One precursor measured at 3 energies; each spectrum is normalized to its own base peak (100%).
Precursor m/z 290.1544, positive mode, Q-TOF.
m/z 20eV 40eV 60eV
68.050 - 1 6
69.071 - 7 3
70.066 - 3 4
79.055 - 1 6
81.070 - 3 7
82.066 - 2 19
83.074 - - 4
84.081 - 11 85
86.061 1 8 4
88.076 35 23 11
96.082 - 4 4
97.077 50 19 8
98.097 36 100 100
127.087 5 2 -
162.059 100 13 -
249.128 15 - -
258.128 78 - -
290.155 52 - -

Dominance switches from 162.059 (C6H12NO2S+) to 98.097 (C6H12N+) across the collision energy range.
Question: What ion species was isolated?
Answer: [M+H]+
Question: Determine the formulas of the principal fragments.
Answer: 258.128 C11H20N3O2S+; 249.128 C10H21N2O3S+; 162.059 C6H12NO2S+; 98.097 C6H12N+; 97.077 C5H9N2+; 88.076 C4H10NO+; 84.081 C5H10N+; 82.066 C5H8N+
Question: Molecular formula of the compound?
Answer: C12H23N3O3S
Question: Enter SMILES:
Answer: N1(S(=O)(=O)N(CCC#N)CCOC)CCCC(C)C1
